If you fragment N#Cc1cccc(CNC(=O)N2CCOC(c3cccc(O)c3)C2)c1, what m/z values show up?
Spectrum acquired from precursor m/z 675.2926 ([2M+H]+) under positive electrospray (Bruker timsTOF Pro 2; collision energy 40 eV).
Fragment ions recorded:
high, > 30 %: 180.102, 338.151. mid, 5–30 %: 205.099. low, ≤ 5 %: 206.082.
